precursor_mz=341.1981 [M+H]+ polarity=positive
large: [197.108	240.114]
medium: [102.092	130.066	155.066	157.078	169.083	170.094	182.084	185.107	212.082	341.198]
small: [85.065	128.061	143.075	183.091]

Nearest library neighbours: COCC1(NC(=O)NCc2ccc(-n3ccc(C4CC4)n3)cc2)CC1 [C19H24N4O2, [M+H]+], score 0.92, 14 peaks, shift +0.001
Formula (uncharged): C19H24N4O2
Parent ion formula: C19H25N4O2+
Fragment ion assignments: 240.114 C14H14N3O+, 197.108 C13H13N2+, 185.107 C12H13N2+
What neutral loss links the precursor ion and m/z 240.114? C5H11NO
Structure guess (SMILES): O=C(NCc1ccc(-n2ccc(C3CC3)n2)cc1)NC1CCCOC1
Chemical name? 3-{[4-(3-cyclopropyl-1H-pyrazol-1-yl)phenyl]methyl}-1-[(3S)-oxan-3-yl]urea
MS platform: Bruker timsTOF Pro 2
Energy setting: stepped 20/40/60 eV
CCS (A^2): 179.1
